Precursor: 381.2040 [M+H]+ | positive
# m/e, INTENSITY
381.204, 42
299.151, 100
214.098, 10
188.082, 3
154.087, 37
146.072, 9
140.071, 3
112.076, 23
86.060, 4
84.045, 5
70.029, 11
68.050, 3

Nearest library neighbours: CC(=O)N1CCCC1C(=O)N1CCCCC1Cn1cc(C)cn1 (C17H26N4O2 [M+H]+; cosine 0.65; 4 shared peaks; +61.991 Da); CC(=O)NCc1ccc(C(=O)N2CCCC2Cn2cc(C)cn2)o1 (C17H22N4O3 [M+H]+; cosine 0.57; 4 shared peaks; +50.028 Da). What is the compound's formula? C20H24N6O2. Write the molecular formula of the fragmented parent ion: C20H25N6O2+. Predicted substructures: amide; benzene ring; morpholine; imidazole. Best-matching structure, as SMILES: c1ccccc1-n1ncnc1C1COCCN1C(=O)CCCn1ccnc1C. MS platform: Bruker timsTOF Pro 2. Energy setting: stepped 20/40/60 eV. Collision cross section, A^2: 185.7.
